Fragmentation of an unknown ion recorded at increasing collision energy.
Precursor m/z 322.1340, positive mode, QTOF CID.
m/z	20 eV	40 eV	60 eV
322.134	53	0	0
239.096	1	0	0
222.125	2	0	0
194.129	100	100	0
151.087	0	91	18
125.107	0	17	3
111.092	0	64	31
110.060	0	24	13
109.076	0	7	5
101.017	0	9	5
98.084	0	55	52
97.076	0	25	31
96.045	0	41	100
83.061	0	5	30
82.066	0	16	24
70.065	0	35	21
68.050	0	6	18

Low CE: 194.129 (C10H16N3O+) most intense. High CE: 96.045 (C5H6NO+) most intense.
Which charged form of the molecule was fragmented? [M+H]+. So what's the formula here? C14H19N5O2S. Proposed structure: Cc1cc(CN2CCN(CC(=O)Nc3nccs3)CC2)on1. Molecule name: 2-{4-[(3-methyl-1,2-oxazol-5-yl)methyl]piperazin-1-yl}-N-(1,3-thiazol-2-yl)acetamide.
